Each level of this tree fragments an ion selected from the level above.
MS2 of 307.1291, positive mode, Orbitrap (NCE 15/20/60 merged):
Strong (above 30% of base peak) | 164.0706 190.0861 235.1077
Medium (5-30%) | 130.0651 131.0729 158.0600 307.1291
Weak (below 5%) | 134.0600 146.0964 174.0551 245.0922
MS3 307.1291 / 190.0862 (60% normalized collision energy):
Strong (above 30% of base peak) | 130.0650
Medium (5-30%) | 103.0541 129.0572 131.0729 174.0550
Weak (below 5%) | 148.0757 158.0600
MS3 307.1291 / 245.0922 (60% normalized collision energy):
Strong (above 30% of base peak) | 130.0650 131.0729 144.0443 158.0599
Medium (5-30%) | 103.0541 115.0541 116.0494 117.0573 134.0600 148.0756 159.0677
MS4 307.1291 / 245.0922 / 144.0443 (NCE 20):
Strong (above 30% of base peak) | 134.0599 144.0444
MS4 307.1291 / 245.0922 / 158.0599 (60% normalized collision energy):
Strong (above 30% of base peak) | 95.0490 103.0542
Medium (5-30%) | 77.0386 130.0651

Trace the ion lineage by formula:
C15H19N2O5+, minus C4H7NO3 gives C11H12NO2+
C15H19N2O5+, minus C2H6O2 gives C13H13N2O3+, minus C4H7NO2 gives C9H6NO+
C15H19N2O5+, minus C2H6O2 gives C13H13N2O3+, minus C3H5NO2 gives C10H8NO+
- Which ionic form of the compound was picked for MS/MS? [M+H]+
- Assigned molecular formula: C15H18N2O5
- What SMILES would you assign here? COC(=O)c1ccc2c(c1)CCC(NC(=O)C(C)O)C(=O)N2
